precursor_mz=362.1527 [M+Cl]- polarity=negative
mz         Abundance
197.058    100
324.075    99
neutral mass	327.1834
formula	C20H25NO3
rdbe	9
instrument	Orbitrap ID-X
collision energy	NCE 15/20/60 merged
